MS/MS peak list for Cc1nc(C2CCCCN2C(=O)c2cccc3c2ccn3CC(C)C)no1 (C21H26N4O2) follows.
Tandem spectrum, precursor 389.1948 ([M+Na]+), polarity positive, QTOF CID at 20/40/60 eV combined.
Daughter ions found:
{"msms": [[116.050, 78, "C8H6N+"], [129.058, 244, "C9H7N+"], [144.045, 31, "C9H6NO+"], [172.113, 260, "C12H14N+"], [200.108, 999, "C13H14NO+"], [389.196, 832, "C21H26N4NaO2+"]]}
